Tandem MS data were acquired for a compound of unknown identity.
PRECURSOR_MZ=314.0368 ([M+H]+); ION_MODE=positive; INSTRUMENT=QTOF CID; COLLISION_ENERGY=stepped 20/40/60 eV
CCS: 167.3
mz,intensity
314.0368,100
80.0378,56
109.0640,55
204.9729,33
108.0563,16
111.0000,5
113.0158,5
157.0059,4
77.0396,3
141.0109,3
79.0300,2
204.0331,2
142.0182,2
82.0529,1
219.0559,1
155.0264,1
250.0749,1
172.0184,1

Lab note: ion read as [M+H]+, so M = 314.0368 - 1.0073 = 313.0295 Da.
Taking C12H12ClN3O3S from the 76 candidates at 10 ppm (+2.3 ppm error, RDBE 8).
Product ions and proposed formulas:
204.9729 C7H6ClO3S+, loss of C5H7N3
157.0059 C5H5N2O2S+, loss of C7H8ClNO
113.0158 C6H6Cl+, loss of C6H7N3O3S
111.0000 C6H4Cl+, loss of C6H9N3O3S
109.0640 C7H9O+, loss of C5H4ClN3O2S
108.0563 C5H6N3+, loss of C7H7ClO3S
80.0378 C4H4N2+, loss of C8H9ClNO3S
Interpreted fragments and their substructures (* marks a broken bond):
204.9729 *S(=O)(=O)c1cc(Cl)ccc1OC
113.0158 *c1ccc(Cl)cc1*
111.0000 *c1ccc(Cl)cc1*
109.0640 *c1ccc(OC)c(*)c1
Pretty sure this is COc1ccc(Cl)cc1S(=O)(=O)N(C)c1cnccn1 - formula checks out as C12H12ClN3O3S.
